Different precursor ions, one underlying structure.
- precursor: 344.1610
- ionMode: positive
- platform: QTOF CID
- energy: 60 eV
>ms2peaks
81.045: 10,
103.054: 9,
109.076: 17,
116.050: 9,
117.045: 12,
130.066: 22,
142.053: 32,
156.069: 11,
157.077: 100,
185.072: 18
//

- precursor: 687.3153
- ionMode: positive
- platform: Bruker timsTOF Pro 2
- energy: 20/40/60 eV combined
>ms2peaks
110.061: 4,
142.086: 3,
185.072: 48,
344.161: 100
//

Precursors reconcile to 343.1537 from 344.1610 as [M+H]+; 343.1540 from 687.3153 as [2M+H]+.
1. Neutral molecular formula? C18H21N3O4
2. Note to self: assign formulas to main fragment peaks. from the [M+H]+ precursor, 185.072 C11H9N2O+, 157.077 C10H9N2+, 156.069 C10H8N2+, 142.053 C9H6N2+
3. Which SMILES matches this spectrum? COCC1(C(=O)O)CCN(C(=O)c2ccc3nc(C)c(C)nc3c2)C1
4. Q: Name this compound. 1-(2,3-dimethylquinoxaline-6-carbonyl)-3-(methoxymethyl)pyrrolidine-3-carboxylic acid
